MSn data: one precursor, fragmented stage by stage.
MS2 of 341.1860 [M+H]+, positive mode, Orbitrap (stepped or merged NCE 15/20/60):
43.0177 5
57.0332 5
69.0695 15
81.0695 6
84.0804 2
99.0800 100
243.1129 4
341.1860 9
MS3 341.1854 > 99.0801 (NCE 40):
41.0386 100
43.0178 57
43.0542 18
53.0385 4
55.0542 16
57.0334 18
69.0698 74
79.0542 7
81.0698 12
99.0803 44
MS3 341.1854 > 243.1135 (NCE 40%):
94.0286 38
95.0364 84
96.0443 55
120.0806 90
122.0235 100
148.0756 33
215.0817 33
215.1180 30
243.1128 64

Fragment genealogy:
C20H25N2O3+ -(C14H14N2O2)-> C6H11O+
C20H25N2O3+ -(C6H10O)-> C14H15N2O2+
formula	C20H24N2O3
smiles	CCN(C(=O)c1ccnc(OCC2CCOCC2)c1)c1ccccc1
